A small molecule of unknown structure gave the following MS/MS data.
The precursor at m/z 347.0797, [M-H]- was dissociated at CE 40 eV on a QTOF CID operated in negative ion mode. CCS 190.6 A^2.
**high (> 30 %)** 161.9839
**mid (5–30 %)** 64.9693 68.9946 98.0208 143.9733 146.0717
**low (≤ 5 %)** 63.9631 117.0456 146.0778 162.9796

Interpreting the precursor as [M-H]- gives M = 347.0797 + 1.0073, i.e. 348.0870 Da.
107 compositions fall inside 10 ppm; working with C13H15F3N4O2S (+0.6 ppm; RDBE 7).
MS2 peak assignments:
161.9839 C2H3F3NO2S-, loss of C11H11N3
146.0717 C8H8N3-, loss of C5H6F3NO2S
143.9733 C2HF3NOS-, loss of C11H13N3O
68.9946 CF3-, loss of C12H14N4O2S
64.9693 HO2S-, loss of C13H13F3N4
The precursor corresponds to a C13H15F3N4O2S species with structure O=S(=O)(NCc1nc2ccccc2n1C1CC1)NCC(F)(F)F.
